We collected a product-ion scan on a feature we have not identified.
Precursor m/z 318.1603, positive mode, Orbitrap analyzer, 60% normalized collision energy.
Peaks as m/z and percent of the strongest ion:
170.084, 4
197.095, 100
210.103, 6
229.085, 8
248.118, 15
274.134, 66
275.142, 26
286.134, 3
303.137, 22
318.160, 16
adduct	[M+H]+
neutral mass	317.1528
precursor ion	C20H20N3O+
fragments	303.137 C19H17N3O+; 274.134 C18H16N3+; 197.095 C12H11N3+
neutral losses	CH3 (a methyl radical) to 303.137
formula	C20H19N3O
rdbe	13
groups	methoxy; aniline nitrogen; benzene ring; pyridine
smiles	COc1ccc(N2C(C)=Nc3ccc(C)c4nc(C)cc2c34)cc1
name	3-(4-methoxyphenyl)-2,5,7-trimethyl-3H-pyrido[4,3,2-de]quinazoline
